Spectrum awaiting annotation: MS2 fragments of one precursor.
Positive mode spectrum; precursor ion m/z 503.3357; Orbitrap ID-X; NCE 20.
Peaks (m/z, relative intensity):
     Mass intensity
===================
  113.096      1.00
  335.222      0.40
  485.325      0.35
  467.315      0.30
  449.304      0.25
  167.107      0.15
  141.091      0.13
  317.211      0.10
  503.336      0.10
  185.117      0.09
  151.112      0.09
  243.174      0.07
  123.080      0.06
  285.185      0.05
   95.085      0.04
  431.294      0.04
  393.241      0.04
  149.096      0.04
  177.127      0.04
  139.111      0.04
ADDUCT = [M+H-H2O]+
NEUTRAL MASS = 520.3400
FRAGMENTS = 485.325 C30H45O5+; 467.315 C30H43O4+; 449.304 C30H41O3+; 335.222 C20H31O4+; 317.211 C20H29O3+; 167.107 C10H15O2+; 141.091 C8H13O2+; 113.096 C7H13O+
FORMULA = C30H48O7
RDBE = 7
SMILES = CC(C)(O)CCC(=O)C(C)(O)C1C(O)CC2(C)C3CC=C4C(CC(O)C(O)C4(C)C)C3(C)C(=O)CC12C
NAME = Cucurbitacin IIb
